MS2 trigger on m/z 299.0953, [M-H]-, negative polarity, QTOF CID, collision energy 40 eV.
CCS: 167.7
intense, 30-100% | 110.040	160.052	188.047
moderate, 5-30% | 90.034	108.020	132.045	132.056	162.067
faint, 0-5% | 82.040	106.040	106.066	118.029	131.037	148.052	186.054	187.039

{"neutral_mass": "300.1023", "precursor_ion": "C15H12FN4O2-", "fragments": "188.047 C9H6N3O2-, 162.067 C8H8N3O-, 160.052 C8H6N3O-, 132.056 C7H6N3-, 132.045 C8H6NO-, 110.040 C6H5FN-, 106.066 C7H8N-, 90.034 C6H4N-", "formula": "C15H13FN4O2", "rdbe": "11", "groups": "amide, benzene ring, pyrazole, pyrimidine, aryl fluoride", "smiles": "Cc1[nH]c2ccnn2c(=O)c1CC(=O)Nc1ccccc1F"}
